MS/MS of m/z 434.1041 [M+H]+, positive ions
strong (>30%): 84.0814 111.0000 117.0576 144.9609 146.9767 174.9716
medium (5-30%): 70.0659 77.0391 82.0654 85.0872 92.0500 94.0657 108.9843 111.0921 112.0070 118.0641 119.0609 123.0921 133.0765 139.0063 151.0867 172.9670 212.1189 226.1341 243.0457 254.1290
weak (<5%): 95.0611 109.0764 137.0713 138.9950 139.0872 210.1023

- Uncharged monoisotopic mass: 433.0960
- Formula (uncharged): C21H21Cl2N3O3
- Exercise: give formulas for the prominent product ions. 226.1341 C14H16N3+; 174.9716 C7H5Cl2O+; 146.9767 C6H5Cl2+; 144.9609 C6H3Cl2+; 111.0000 C6H4Cl+
- Which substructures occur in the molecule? amide, benzene ring, pyrazole, aryl chloride
- Structure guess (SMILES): CC(C)c1c(NC(=O)COc2cc(Cl)ccc2Cl)c(=O)n(-c2ccccc2)n1C
- Any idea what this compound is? 2-(2,5-dichlorophenoxy)-N-[1-methyl-3-oxo-2-phenyl-5-(propan-2-yl)-2,3-dihydro-1H-pyrazol-4-yl]acetamide
- Instrument: Bruker timsTOF Pro 2
- Energy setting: 60 eV
- CCS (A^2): 203.2
